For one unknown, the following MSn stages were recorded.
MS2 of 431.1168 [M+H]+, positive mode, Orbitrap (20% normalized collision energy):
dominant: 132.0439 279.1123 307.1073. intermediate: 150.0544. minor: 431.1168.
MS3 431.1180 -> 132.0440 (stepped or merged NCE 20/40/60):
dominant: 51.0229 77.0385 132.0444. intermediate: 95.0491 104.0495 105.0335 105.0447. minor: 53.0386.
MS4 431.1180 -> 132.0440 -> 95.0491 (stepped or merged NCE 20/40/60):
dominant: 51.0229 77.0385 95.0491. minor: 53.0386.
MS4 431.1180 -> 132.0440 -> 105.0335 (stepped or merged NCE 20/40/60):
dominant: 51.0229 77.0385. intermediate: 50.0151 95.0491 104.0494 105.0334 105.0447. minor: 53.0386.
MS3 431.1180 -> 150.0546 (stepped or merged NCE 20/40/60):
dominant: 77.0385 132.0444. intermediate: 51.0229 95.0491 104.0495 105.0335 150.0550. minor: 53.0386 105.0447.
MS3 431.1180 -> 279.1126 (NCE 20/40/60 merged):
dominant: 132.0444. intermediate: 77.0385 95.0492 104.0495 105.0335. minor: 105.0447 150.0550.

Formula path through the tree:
C23H19N4O3S+ -(C6H4N2OS)-> C17H15N2O2+
Formula: C23H18N4O3S
Smiles: Cc1ccc(C)c(-n2c(=O)c3ccccc3n(Cc3nc(-c4cccs4)no3)c2=O)c1
